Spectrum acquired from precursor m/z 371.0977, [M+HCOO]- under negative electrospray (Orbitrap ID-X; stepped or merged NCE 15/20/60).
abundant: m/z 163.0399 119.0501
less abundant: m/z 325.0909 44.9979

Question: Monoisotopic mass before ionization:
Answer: 326.1002
Question: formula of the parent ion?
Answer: C16H19O10-
Question: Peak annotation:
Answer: 325.0909 C15H17O8-, 163.0399 C9H7O3-, 119.0501 C8H7O-
Question: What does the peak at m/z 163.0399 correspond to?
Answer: C9H7O3-
Question: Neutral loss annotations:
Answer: CH2O2 (formic acid from the adduct) to 325.0909
Question: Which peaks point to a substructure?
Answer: 163.0399 = coumarate
Question: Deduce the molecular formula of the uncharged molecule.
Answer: C15H18O8
Question: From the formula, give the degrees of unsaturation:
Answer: 7
Question: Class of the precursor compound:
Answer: Carbohydrates and carbohydrate conjugates
Question: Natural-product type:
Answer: Shikimates and Phenylpropanoids > Phenylpropanoids (C6-C3)
Question: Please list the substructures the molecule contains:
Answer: carboxylic acid, alcohol, glycoside, benzene ring
Question: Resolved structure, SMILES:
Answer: O=C(O)C=Cc1ccc(OC2OC(CO)C(O)C(O)C2O)cc1
Question: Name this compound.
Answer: 4-O-beta-D-glucosyl-4-coumaric acid
